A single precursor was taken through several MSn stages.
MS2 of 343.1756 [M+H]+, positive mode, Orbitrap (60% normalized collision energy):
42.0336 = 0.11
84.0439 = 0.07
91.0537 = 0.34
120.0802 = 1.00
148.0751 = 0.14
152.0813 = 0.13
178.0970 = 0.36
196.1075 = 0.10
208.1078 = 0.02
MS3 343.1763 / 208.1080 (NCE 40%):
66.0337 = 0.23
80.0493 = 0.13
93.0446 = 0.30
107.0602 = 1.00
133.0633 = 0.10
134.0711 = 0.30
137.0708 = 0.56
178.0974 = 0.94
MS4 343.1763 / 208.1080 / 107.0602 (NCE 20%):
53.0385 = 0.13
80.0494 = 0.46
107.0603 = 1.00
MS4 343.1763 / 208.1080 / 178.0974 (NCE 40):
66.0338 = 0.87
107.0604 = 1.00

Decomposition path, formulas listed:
C18H23N4O3+, minus C8H9NO gives C10H14N3O2+, minus C4H7NO2 gives C6H7N2+
C18H23N4O3+, minus C8H9NO gives C10H14N3O2+, minus CH2O gives C9H12N3O+
- Predicted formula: C18H22N4O3
- Chemotaxonomic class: Anilides
- What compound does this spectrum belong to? N-METHYL-2-[4-METHYL-2-(MORPHOLIN-4-YL)-6-OXO-1,6-DIHYDROPYRIMIDIN-1-YL]-N-PHENYLACETAMIDE
- Elucidated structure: Cc1cc(=O)n(CC(=O)N(C)c2ccccc2)c(N2CCOCC2)n1
